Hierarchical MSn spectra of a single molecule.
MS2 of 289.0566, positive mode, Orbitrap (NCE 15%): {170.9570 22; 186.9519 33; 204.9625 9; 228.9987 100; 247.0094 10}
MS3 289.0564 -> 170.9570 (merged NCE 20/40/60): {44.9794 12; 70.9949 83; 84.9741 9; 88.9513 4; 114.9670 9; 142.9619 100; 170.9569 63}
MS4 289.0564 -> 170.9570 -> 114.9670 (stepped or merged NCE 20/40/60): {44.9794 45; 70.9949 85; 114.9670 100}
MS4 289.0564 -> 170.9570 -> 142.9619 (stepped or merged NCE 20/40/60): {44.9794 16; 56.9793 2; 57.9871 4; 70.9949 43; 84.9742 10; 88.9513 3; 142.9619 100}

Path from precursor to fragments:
C12H17O4S2+ -(C6H14O2)-> C6H3O2S2+ -(C2O2)-> C4H3S2+
C12H17O4S2+ -(C6H14O2)-> C6H3O2S2+ -(CO)-> C5H3OS2+
Adduct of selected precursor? [M+H]+
Elemental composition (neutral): C12H16O4S2
Structure, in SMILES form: C(=O)(OC(C)C)C(C(=O)OC(C)C)=C1SC=CS1
Assigned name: malotilate
